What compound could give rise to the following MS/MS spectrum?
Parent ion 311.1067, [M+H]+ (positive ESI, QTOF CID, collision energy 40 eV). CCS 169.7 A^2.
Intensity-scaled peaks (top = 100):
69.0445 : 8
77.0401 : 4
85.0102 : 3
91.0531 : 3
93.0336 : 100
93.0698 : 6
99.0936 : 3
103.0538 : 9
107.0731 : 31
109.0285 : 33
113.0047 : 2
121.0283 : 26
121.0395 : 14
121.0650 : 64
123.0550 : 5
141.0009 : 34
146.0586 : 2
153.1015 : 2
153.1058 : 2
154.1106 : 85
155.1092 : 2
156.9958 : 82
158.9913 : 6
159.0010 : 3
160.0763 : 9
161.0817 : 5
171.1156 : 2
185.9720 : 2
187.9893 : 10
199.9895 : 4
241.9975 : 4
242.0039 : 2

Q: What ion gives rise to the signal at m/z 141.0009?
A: C6H5O2S+
Q: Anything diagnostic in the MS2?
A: 77.0401 = phenyl
Q: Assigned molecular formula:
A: C14H18N2O4S
Q: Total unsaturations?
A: 7
Q: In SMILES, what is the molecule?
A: CC(c1nc(C(C)(C)C)no1)S(=O)(=O)c1ccc(O)cc1
